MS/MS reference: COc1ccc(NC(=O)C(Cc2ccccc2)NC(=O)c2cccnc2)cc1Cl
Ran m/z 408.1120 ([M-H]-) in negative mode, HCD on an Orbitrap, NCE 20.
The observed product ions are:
[286.0618,100.0], [408.1097,81.4], [251.0807,57.0], [121.0397,28.3], [140.9975,22.8], [271.0385,19.8], [156.0208,10.7], [393.0862,5.7]
